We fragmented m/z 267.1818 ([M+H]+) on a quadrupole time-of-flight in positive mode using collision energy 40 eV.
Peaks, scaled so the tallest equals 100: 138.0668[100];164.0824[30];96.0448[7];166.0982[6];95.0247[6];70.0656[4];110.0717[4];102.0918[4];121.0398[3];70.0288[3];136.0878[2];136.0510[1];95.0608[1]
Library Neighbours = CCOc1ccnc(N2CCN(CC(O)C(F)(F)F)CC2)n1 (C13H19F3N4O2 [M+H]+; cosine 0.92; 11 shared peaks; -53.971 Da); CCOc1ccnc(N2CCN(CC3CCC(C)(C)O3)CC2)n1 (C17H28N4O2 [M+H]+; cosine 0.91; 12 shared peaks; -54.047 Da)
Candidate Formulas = C13H22N4O2 (+0.9 ppm), C10H23FN4O3 (-3.4 ppm), C11H27N2O3P (-5.3 ppm), C12H26O6 (+6.0 ppm); 6 CHNOPSFCl formulas within 10 ppm
Formula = C13H22N4O2
Fragments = 166.0982 C8H12N3O+, 164.0824 C8H10N3O+, 138.0668 C6H8N3O+, 110.0717 C5H8N3+, 102.0918 C5H12NO+, 96.0448 C5H6NO+, 95.0247 C4H3N2O+, 70.0656 C4H8N+
Smiles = CCOc1ccnc(N2CCN(CCOC)CC2)n1
